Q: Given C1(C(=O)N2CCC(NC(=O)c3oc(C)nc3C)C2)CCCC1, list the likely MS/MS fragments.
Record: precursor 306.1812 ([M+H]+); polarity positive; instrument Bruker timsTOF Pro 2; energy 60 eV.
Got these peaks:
LARGE (30-100%) at m/z 68.050 69.070 96.045 124.040.
MEDIUM (5-30%) at m/z 70.065 98.061.
SMALL (0-5%) at m/z 67.054 110.061 141.069 210.125.
